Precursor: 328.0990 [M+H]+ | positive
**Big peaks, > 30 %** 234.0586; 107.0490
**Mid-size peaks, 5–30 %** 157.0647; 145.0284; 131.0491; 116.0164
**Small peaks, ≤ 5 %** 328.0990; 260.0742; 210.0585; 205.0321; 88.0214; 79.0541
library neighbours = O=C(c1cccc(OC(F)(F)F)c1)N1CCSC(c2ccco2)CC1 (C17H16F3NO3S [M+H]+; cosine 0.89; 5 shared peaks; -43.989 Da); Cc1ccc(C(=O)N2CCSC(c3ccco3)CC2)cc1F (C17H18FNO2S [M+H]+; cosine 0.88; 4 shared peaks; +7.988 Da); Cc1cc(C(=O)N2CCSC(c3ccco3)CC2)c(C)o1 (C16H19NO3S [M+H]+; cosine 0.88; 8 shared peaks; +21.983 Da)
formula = C18H17NO3S
fragments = 234.0586 C12H12NO2S+, 116.0164 C4H6NOS+, 107.0490 C7H7O+
groups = amide; thioether; benzene ring; furan
smiles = O=C(c1cc2ccccc2o1)N1CCSC(c2ccco2)CC1
instrument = Orbitrap ID-X
collision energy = NCE 20%
